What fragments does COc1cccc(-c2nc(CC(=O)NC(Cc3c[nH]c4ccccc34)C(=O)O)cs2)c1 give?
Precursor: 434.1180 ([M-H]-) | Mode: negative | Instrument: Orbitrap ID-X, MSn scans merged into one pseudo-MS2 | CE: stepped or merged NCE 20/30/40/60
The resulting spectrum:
434.1158=7.6,
203.0813=100.0,
186.0552=4.5,
159.0921=26.0,
142.0656=24.5,
130.0656=2.5,
116.0501=72.5,
74.0243=40.8,
72.0087=6.2
